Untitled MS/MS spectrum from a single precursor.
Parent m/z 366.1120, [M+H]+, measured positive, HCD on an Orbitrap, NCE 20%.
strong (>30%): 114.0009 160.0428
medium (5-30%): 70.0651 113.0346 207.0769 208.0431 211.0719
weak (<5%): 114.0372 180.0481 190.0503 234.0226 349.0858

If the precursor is [M+H]+, then M = 366.1120 - 1.0073 = 365.1047 Da.
Tolerance 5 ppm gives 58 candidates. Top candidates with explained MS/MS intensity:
C16H19N3O5S +0.5 ppm, 100%
C14H21F2N3O2S2 +1.1 ppm, 100%
C13H20FN3O6S -2.6 ppm, 97%
C11H20ClN7O3S +2.8 ppm, 97%
C10H20N7O4PS +3.3 ppm, 100%
Rather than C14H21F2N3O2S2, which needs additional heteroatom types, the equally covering C16H19N3O5S is selected (+0.5 ppm, RDBE 9).
With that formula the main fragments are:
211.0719 C9H11N2O4+, loss of C7H9NOS
208.0431 C10H10NO2S+, loss of C6H10N2O3
207.0769 C10H11N2O3+, loss of C6H9NO2S
160.0428 C6H10NO2S+, loss of C10H10N2O3
114.0009 C4H4NOS+, loss of C12H16N2O4
113.0346 C4H5N2O2+, loss of C12H15NO3S
70.0651 C4H8N+, loss of C12H12N2O5S
Fragments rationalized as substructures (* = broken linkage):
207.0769 *C(=O)C(*)NC(=O)C(N)c1ccc(O)cc1
160.0428 *C1SC(C)(C)C(C(=O)O)N1*
Taken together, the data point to amoxicillin (C16H19N3O5S; CC1(C)SC2C(NC(=O)C(N)c3ccc(O)cc3)C(=O)N2C1C(=O)O).
Mirror-image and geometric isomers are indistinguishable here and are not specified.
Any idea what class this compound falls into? Beta lactams
